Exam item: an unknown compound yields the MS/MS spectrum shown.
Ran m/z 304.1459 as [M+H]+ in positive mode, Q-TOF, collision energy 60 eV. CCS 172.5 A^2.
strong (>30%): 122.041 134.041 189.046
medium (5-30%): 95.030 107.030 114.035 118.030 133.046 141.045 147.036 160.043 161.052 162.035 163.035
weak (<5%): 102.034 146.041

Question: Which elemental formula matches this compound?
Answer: C16H18FN3O2
Question: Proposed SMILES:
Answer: CC1(C)C(O)CCN1C(=O)c1cnn(-c2ccccc2F)c1
